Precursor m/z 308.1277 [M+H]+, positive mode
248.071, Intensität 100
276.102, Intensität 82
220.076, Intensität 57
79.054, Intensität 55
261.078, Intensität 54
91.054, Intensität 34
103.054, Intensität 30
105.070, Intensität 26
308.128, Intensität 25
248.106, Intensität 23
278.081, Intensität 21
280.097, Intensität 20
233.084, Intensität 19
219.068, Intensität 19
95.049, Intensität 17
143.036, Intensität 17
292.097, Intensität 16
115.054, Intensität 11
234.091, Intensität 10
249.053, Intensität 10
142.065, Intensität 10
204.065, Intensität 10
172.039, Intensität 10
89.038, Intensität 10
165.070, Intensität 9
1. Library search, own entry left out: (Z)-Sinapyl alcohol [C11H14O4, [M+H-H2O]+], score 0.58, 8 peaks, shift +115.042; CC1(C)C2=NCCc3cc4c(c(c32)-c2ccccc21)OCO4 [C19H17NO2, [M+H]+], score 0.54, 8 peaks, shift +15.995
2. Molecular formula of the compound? C19H17NO3
3. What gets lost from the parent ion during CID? CH4O (methanol) to 276.102
4. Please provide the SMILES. CCc1ccc(-n2cc(C(=O)OC)c3ccccc3c2=O)cc1
5. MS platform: Orbitrap ID-X
6. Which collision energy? 60% (normalized)
